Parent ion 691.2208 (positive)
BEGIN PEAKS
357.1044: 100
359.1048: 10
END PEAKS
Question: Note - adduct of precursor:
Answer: [2M+Na]+
Question: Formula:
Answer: C17H19FN2O2S
Question: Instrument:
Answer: Bruker timsTOF Pro 2
Question: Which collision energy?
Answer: 60 eV
Question: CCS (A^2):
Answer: 260.0
